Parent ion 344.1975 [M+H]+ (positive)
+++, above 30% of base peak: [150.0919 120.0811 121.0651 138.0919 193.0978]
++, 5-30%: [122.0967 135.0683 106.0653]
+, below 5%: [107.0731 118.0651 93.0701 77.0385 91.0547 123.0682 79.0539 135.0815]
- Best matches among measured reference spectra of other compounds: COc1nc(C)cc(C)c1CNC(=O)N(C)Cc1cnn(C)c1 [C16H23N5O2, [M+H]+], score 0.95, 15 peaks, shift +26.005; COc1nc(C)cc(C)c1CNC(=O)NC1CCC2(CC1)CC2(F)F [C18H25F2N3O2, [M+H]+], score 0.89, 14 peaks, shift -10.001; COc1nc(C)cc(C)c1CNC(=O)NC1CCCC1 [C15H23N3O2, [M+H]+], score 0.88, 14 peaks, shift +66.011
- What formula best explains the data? C19H25N3O3
- Precursor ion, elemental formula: C19H26N3O3+
- For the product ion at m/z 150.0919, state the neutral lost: C10H14N2O2
- Diagnostic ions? 121.0651 = methoxybenzyl; 77.0385 = phenyl
- Give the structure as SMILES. COc1ccc(CN(C)C(=O)NCc2c(C)cc(C)nc2OC)cc1
- Instrument: Bruker timsTOF Pro 2
- CE: 40 eV
- CCS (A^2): 180.0
